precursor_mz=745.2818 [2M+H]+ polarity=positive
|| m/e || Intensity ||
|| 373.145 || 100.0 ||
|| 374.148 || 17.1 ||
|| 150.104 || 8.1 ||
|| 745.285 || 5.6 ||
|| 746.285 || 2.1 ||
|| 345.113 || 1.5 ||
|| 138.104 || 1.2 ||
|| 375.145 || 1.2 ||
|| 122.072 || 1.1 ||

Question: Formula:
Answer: C17H20N6O2S
Question: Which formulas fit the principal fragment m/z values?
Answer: 150.104 C8H12N3+
Question: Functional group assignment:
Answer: sulfone, benzene ring, pyrimidine
Question: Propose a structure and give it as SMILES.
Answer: n1nc(CNc2ncnc3ccc(S(C)(=O)=O)cc23)n(C)c1C1CCC1
Question: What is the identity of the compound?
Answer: N-[(5-cyclobutyl-4-methyl-4H-1,2,4-triazol-3-yl)methyl]-6-methanesulfonylquinazolin-4-amine
Question: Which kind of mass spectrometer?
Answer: Bruker timsTOF Pro 2
Question: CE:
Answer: 20/40/60 eV combined
Question: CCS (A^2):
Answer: 249.7
